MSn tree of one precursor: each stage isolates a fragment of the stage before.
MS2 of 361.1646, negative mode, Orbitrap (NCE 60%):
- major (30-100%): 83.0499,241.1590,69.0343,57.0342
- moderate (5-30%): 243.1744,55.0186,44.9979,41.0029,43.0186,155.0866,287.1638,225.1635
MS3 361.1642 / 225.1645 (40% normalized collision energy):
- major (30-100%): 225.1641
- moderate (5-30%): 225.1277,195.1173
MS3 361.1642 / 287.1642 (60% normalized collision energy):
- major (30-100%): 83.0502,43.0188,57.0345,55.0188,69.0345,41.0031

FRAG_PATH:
C20H25O6-, minus C3H4O6 gives C17H21-
C20H25O6-, minus C2H2O3 gives C18H23O3-
ADDUCT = [M-H]-
FORMULA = C20H26O6
SMILES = CC1CCC23COC(=O)C2=CC(O)CC3C1(C)CCC1=CC(=O)OC1O
